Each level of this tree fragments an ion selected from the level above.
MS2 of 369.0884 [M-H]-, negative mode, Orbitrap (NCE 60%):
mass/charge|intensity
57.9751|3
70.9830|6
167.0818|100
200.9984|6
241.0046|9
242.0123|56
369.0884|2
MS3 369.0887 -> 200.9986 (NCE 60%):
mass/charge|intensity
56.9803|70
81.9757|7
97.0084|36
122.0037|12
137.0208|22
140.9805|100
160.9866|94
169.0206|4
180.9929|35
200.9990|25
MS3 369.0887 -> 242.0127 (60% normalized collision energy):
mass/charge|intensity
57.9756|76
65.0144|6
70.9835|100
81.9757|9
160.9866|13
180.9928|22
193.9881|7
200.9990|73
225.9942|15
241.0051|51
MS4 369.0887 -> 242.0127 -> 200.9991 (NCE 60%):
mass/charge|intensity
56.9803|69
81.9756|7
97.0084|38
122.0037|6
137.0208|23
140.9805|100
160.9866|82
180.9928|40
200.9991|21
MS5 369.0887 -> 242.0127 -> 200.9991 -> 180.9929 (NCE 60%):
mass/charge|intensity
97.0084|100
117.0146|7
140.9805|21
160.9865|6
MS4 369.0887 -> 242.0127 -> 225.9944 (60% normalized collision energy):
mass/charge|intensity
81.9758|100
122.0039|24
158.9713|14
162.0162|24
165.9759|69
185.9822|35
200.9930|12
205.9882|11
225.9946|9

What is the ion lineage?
C17H16F3N2O2S- -(C7H11O2)-> C10H5F3N2S- -(CHN2)-> C9H4F3S- -(FH)-> C9H3F2S-
C17H16F3N2O2S- -(C7H11O2)-> C10H5F3N2S- -(H2N)-> C10H3F3NS-
Suggest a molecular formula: C17H17F3N2O2S. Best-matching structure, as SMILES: CC1(C(=O)Nc2nc(-c3cccc(C(F)(F)F)c3)cs2)CCOCC1.
